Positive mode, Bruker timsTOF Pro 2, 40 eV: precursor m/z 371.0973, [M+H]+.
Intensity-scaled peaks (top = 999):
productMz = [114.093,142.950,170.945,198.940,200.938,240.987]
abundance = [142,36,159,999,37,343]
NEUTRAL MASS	370.0892
PRECURSOR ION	C16H24BrN2O3+
FRAGMENTS	240.987 C10H10BrO2+; 198.940 C7H4BrO2+; 170.945 C6H4BrO+; 142.950 C5H4Br+; 114.093 C6H12NO+
FORMULA	C16H23BrN2O3
RDBE	6
GROUPS	amide, tertiary amine, benzene ring, morpholine, aryl bromide
SMILES	CC(C)Oc1cc(Br)cc(C(=O)NCC2CN(C)CCO2)c1
NAME	3-bromo-N-[(4-methylmorpholin-2-yl)methyl]-5-(propan-2-yloxy)benzamide
